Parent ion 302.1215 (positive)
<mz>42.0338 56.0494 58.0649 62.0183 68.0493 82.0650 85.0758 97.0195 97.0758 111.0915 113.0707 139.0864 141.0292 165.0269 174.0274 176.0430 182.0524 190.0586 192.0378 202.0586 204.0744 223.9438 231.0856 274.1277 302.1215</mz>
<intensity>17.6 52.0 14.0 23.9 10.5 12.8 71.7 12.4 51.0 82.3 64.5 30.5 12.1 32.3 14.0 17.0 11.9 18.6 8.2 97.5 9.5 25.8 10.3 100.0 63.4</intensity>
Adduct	[M+H]+
Formula	C12H14F3N5O
Precursor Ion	C12H15F3N5O+
Neutral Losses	CO (carbon monoxide) to 274.1277
Rdbe	7
Smiles	O=C1CN(C2CN(c3nccc(C(F)(F)F)n3)C2)CCN1
Instrument	Orbitrap ID-X, MSn scans merged into one pseudo-MS2
Collision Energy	NCE 20/30/40/60 merged
